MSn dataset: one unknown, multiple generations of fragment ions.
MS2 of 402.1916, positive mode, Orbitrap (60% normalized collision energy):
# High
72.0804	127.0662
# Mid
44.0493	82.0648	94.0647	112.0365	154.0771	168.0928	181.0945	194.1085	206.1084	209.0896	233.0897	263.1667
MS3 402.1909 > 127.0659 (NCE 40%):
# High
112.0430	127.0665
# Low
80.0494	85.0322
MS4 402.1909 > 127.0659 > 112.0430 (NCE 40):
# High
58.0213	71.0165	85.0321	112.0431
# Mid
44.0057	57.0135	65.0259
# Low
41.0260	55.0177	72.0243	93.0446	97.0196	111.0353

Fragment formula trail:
C18H24F4N5O+ -(C12H16F3N3O)-> C6H8FN2+ -(CH3)-> C5H5FN2+
{"adduct": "[M+H]+", "formula": "C18H23F4N5O", "smiles": "CCc1ncnc(N2CC3CN(C4CCN(CC(F)(F)F)C4=O)CC3C2)c1F"}
